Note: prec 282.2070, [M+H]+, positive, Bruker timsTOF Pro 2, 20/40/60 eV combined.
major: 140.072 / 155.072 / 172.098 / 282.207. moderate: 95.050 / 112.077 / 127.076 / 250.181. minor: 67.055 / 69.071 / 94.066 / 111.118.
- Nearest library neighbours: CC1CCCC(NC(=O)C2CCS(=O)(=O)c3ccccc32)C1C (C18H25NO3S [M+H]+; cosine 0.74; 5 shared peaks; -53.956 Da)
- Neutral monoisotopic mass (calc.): 281.1991
- Candidate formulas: C13H28FNO4 (-1.8 ppm), C16H27NO3 (+2.2 ppm), C11H28ClN5O (+5.3 ppm), C10H28N5O2P (+5.9 ppm); 8 CHNOPSFCl formulas within 10 ppm
- What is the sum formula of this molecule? C16H27NO3
- Precursor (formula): C16H28NO3+
- Any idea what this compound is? rac-methyl (1R,3S)-3-[(1,4-dimethylcyclohexyl)carbamoyl]cyclopentane-1-carboxylate
- Which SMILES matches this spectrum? O=C(NC1(C)CCC(C)CC1)C1CCC(C(=O)OC)C1
